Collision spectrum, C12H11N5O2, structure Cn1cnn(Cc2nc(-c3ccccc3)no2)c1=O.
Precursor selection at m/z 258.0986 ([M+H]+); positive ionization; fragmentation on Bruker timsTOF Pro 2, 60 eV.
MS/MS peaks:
Medium (5-30%)	100.0523 [C3H6N3O+], 91.0411, 78.0437
Large (30-100%)	112.0514 [C4H6N3O+], 104.0502, 77.0391 [C6H5+]
Collision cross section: 154.9
